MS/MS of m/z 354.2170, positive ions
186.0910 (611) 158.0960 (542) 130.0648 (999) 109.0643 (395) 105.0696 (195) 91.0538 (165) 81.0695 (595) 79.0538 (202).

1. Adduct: [M+H-H2O]+
2. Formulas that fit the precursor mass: C13H33N5O5S (+0.1 ppm), C17H33F3NO2P (+0.5 ppm), C21H29N3O3 (-1.6 ppm); 22 CHNOPSFCl formulas within 5 ppm
3. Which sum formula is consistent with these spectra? C21H29N3O3
4. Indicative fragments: 91.0538 = benzyl/tropylium
5. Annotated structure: CC(=O)NCC12CC(C(=O)NCCc3ccccc3)(C1)C1(CCNCC1)O2
6. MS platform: Orbitrap ID-X
7. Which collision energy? NCE 60%
